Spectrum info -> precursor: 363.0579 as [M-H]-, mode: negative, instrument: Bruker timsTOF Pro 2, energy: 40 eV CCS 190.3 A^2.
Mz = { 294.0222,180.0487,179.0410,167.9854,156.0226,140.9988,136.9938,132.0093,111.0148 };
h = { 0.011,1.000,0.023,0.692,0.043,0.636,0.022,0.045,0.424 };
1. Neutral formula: C17H17ClN2O3S
2. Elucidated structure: COc1ccc(Cl)cc1NC(=O)c1sc(NC(=O)C2CC2)cc1C
